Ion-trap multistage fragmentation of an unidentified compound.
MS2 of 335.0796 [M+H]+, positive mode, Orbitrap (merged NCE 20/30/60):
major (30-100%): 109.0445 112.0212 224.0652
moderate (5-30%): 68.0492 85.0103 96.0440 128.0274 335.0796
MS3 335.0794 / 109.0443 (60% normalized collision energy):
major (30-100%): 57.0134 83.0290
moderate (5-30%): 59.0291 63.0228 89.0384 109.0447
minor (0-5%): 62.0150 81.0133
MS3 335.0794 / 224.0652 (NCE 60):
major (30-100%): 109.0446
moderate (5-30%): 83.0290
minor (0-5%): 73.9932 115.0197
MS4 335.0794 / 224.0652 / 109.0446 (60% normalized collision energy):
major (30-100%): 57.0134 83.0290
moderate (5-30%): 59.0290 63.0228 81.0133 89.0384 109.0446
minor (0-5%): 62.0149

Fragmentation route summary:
C15H16FN4S2+, minus C8H10N4S2 gives C7H6F+
C15H16FN4S2+, minus C5H5NS gives C10H11FN3S+, minus C3H5N3S gives C7H6F+
Question: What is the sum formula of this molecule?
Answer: C15H15FN4S2
Question: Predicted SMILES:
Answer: c1(C)nnc(SCc2ccccc2F)n1NCc1cccs1
Question: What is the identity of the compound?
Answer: 3-[(2-fluorobenzyl)sulfanyl]-5-methyl-N-(2-thienylmethyl)-4H-1,2,4-triazol-4-amine
